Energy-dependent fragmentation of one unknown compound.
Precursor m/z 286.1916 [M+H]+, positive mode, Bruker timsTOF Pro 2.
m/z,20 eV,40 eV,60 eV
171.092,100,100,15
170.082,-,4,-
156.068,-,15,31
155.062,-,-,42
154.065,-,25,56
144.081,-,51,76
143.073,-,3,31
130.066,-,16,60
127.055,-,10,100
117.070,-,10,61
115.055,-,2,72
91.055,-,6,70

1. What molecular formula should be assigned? C17H23N3O
2. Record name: 4-({[5-(3-methylphenyl)-1H-pyrazol-4-yl]methyl}amino)cyclohexan-1-ol
3. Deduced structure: Cc1cccc(-c2[nH]ncc2CNC2CCC(O)CC2)c1
